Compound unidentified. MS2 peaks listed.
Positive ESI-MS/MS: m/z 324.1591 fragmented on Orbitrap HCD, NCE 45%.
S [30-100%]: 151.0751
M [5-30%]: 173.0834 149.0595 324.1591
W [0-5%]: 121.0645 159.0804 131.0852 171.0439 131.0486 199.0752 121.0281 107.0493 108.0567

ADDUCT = [M+H]+
PRECURSOR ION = C20H22NO3+
FORMULA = C20H21NO3
RDBE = 11
SMILES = COc1ccc(CCc2cc(=O)c3ccccc3n2C)cc1OC
